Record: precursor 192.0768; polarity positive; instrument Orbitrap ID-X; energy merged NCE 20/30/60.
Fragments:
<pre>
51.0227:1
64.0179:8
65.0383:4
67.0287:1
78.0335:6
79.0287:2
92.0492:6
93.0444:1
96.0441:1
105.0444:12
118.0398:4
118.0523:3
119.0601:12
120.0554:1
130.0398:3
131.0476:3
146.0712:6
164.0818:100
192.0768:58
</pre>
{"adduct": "[M+H]+", "formula": "C9H9N3O2", "smiles": "Cc1nn(C)c2nc(C(=O)O)ccc12", "name": "1,3-dimethyl-1H-pyrazolo[3,4-b]pyridine-6-carboxylic acid"}
